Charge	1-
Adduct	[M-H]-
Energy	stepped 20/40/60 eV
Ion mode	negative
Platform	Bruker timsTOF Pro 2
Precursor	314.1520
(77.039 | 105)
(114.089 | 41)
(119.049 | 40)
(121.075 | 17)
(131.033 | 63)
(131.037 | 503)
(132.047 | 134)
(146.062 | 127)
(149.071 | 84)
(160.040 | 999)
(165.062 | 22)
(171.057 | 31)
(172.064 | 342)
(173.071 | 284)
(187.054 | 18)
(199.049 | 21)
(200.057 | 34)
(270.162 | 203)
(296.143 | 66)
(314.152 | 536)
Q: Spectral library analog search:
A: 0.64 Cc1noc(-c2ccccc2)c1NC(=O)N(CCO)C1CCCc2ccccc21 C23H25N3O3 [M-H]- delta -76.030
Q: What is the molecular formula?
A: C17H21N3O3
Q: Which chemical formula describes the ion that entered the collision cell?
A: C17H20N3O3-
Q: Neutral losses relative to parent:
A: H2O (water) to 296.143
Q: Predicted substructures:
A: alcohol, urea, benzene ring, piperidine
Q: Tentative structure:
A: Cc1noc(-c2ccccc2)c1NC(=O)N1CC(C)CC(O)C1
